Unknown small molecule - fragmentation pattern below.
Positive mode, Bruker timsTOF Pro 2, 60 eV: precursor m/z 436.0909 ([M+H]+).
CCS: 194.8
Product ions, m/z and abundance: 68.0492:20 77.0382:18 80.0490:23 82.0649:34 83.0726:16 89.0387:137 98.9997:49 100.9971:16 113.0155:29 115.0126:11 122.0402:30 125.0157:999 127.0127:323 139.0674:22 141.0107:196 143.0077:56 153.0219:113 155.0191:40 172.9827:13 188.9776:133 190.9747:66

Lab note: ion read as [M+H]+, so M = 436.0909 - 1.0073 = 435.0836 Da.
274 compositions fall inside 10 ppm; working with C20H19ClFN3O3S (+3.8 ppm; RDBE 12).
Peak-by-peak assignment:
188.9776 C7H6ClO2S+, loss of C13H14FN3O
125.0157 C7H6Cl+, loss of C13H14FN3O3S; chlorobenzyl
89.0387 C7H5+, loss of C13H15ClFN3O3S
82.0649 C5H8N+, loss of C15H12ClFN2O3S
Fragment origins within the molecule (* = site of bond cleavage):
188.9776 *S(=O)(=O)c1ccc(C)cc1Cl
125.0157 *c1ccc(C)cc1Cl
89.0387 *c1ccc(C)cc1*
82.0649 *C1CCCN(*)C1
The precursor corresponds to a C20H19ClFN3O3S species with structure Cc1ccc(S(=O)(=O)N2CCCC(c3nc(-c4ccc(F)cc4)no3)C2)c(Cl)c1.
